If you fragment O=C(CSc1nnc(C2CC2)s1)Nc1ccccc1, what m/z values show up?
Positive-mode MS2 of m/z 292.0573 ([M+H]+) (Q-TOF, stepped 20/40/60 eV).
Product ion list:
over 30%: [199.000 [C7H7N2OS2+]]
5 to 30%: [200.996 132.045 [C8H6NO+] 123.056 106.065 [C7H8N+] 104.050 [C7H6N+] 95.061 93.058 [C6H7N+] 77.039 [C6H5+] 69.034 68.050]
up to 5%: [292.058 [C13H14N3OS2+] 274.047 [C13H12N3S2+] 171.005 [C6H7N2S2+] 127.032 [C5H7N2S+]]
Ion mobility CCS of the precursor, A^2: 165.2
